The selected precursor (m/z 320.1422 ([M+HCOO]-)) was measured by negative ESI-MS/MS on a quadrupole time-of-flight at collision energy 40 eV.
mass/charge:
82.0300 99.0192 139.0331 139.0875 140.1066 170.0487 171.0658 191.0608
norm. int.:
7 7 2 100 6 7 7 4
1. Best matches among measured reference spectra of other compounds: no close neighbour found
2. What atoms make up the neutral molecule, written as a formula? C12H19F2N3O2
3. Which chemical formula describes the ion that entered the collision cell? C13H20F2N3O4-
4. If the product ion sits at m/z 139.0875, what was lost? C6H9F2NO3
5. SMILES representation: CC(F)(F)CCNC(=O)N1CCN(C2CC2)C(=O)C1
